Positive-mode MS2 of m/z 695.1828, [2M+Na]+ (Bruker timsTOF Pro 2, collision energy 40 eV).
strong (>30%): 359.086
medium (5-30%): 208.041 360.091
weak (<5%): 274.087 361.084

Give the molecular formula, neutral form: C16H20N2O2S2. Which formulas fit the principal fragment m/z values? 208.041 C8H11NNaO2S+. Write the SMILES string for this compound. S(=O)(=O)(NC1(c2nccs2)CCCC1)c1cccc(CC)c1.
